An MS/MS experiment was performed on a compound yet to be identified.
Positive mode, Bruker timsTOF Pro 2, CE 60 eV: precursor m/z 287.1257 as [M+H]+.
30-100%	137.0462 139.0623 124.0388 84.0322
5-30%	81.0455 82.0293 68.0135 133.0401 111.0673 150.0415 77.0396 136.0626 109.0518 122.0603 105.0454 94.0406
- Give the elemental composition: C13H14N6O2
- SMILES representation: Nc1[nH]nc(NC)c1-c1nc(-c2ccc(OC)cc2)no1
